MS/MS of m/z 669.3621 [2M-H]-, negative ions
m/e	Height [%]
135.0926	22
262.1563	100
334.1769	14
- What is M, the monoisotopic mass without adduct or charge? 335.1845
- Which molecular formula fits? C17H25N3O4
- What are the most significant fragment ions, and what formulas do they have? 334.1769 C17H24N3O4-; 262.1563 C14H20N3O2-; 135.0926 C8H11N2-
- Structure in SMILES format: O=C(O)CCN(C(=O)c1ccn(C2CCCC2)n1)C1CCOCC1
- Any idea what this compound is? 3-[1-(1-cyclopentyl-1H-pyrazol-3-yl)-N-(oxan-4-yl)formamido]propanoic acid
- Which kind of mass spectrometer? Bruker timsTOF Pro 2
- Which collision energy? 60 eV
- CCS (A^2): 260.8
